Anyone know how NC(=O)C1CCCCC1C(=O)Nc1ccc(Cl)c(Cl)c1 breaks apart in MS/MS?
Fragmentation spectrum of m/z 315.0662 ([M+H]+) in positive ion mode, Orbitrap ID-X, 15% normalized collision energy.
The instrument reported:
tall (> 30 %): 154.0861 [C8H12NO2+] / 298.0405 [C14H14Cl2NO2+]
short (≤ 5 %): 126.0911 [C7H12NO+]
